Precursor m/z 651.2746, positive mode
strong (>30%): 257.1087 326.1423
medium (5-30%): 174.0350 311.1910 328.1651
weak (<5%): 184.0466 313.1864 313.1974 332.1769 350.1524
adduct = [2M+H]+
formula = C17H16FN5O
smiles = c1(F)ccc2ncc(C(=O)N3CCCC3Cn3ccnn3)cc2c1
instrument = Bruker timsTOF Pro 2
collision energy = stepped 20/40/60 eV
ccs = 237.9
